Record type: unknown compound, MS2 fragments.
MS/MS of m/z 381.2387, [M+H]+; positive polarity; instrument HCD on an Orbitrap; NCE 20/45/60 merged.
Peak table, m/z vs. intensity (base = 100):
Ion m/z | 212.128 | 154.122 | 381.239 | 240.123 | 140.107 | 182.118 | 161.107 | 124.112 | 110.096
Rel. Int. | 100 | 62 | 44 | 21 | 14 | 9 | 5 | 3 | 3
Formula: C20H32N2O5
Smiles: C(OCC(=O)N1CC(C)(C)C2COCC21)C(=O)N1CC(C)(C)C2COCC21
